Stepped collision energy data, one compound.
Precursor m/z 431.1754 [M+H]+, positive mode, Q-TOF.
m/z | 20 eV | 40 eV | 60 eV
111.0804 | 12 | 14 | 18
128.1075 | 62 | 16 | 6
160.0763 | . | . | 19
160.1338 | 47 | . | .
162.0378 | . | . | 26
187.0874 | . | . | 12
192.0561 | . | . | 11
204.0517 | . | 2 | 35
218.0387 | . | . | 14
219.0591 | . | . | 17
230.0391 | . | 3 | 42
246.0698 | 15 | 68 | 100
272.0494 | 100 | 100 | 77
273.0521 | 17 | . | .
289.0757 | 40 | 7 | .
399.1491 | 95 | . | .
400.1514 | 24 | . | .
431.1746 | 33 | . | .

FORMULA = C21H26N4O4S
SMILES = COC1(C(C)NC(=O)Nc2nc(-c3ccc4c(c3)CCC(=O)N4)cs2)CCOCC1
